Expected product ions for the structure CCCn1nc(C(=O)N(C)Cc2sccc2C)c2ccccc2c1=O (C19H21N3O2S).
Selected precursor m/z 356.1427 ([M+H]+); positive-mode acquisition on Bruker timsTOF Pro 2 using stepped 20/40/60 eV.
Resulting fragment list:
| Product m/z | RelativeIntensity | label |
| :--- | :--- | :--- |
| 77.0390 | 58 | C6H5+ |
| 102.0349 | 22 |  |
| 111.0271 | 1000 | C6H7S+ |
| 113.0238 | 51 |  |
| 126.0379 | 33 | C6H8NS+ |
| 130.0296 | 139 | C8H4NO+ |
| 140.0536 | 30 | C7H10NS+ |
| 141.0610 | 42 | C7H11NS+ |
| 145.0404 | 51 | C8H5N2O+ |
| 173.0348 | 37 | C9H5N2O2+ |
| 215.0819 | 152 | C12H11N2O2+ |
| 356.1431 | 623 | C19H22N3O2S+ |
